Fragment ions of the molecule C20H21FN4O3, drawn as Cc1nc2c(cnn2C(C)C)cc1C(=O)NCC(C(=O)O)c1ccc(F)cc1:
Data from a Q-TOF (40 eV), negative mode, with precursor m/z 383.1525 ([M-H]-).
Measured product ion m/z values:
{131.049, 4} {132.058, 6} {174.104, 40} {199.099, 3} {217.110, 100}
CCS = 201.1
